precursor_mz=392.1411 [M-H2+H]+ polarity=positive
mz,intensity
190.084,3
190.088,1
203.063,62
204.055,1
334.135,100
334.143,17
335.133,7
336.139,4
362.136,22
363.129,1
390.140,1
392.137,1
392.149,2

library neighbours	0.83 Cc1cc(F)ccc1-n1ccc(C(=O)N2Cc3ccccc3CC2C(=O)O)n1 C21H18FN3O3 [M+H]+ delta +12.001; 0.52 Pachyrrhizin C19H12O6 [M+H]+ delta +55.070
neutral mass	393.1489
candidate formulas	C22H20FN3O3 (+1.5 ppm), C14H30ClFNO6P (+2.9 ppm), C12H27NO13 (+3.1 ppm); 121 CHNOPSFCl formulas within 10 ppm
formula	C22H20FN3O3
precursor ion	C22H19FN3O3+
fragments	334.135 C20H17FN3O+; 203.063 C11H8FN2O+
rdbe	14
smiles	COC(=O)C1Cc2ccccc2CN1C(=O)c1cc(C)n(-c2cccc(F)c2)n1
instrument	Bruker timsTOF Pro 2
collision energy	20 eV
ccs	190.1
